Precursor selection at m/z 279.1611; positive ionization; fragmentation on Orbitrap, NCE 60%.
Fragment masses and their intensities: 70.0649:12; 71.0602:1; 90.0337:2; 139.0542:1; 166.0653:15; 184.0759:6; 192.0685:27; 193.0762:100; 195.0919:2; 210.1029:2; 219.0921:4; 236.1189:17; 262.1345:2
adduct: [M+H]+
neutral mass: 278.1531
precursor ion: C17H19N4+
fragments: 236.1189 C15H14N3+, 193.0762 C13H9N2+, 192.0685 C13H8N2+
formula: C17H18N4
rdbe: 11
groups: secondary amine; aniline nitrogen; benzene ring; piperazine
smiles: c1ccc2c(c1)N=C(N1CCNCC1)c1ccccc1N2
name: DREADD agonist 21
